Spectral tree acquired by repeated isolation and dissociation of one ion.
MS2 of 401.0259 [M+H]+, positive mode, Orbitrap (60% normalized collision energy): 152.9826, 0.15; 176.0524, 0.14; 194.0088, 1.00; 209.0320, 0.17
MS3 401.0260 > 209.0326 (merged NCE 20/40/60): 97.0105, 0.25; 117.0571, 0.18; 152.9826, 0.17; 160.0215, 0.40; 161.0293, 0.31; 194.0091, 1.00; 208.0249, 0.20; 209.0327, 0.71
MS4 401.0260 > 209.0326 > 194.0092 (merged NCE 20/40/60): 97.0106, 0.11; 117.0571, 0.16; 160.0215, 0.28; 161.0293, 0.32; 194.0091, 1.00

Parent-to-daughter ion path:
C16H15F2N2O2S3+ -(C6H4F2NO2S)-> C10H11NS2+ -(CH3)-> C9H8NS2+
formula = C16H14F2N2O2S3
smiles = CCc1nc(-c2cc(S(=O)(=O)Nc3ccc(F)cc3F)c(C)s2)cs1
name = N-(2,4-difluorophenyl)-5-(2-ethyl-1,3-thiazol-4-yl)-2-methylthiophene-3-sulfonamide
